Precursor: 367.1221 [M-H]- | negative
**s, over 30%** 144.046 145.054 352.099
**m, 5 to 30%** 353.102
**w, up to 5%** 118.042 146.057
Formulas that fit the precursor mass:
C21H21ClN2O2 (+0.6 ppm), C19H25FO2S2 (+3.7 ppm), C15H23ClF2N2O4 (-5.6 ppm), C17H27Cl2FO3 (-7.5 ppm), C13H21F5O6 (+9.6 ppm); 105 CHNOPSFCl formulas within 10 ppm
Predicted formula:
C21H21ClN2O2
Functional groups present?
amide, methoxy, benzene ring, indole, aryl chloride
Canonical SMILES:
COc1ccc2[nH]cc(CC(=O)NCC3(c4cccc(Cl)c4)CC3)c2c1
Instrument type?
Bruker timsTOF Pro 2
CE:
40 eV
CCS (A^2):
185.8
